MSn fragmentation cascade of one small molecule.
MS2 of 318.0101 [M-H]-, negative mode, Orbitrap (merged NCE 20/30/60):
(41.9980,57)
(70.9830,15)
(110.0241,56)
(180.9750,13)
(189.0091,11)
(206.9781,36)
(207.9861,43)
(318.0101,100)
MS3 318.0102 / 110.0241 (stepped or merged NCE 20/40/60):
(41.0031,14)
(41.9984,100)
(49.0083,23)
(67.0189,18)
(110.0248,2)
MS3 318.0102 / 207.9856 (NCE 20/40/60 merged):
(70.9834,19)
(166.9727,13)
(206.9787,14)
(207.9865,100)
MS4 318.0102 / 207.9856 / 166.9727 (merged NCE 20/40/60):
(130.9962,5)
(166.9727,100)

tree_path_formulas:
C14H9ClN3O2S-, minus C9H5ClN2S gives C5H4NO2-
Q: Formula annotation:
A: C14H10ClN3O2S
Q: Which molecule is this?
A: N'-[4-(4-chlorophenyl)-1,3-thiazol-2-yl]-2-furohydrazide
Q: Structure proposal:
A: O=C(NNc1nc(-c2ccc(Cl)cc2)cs1)c1ccco1
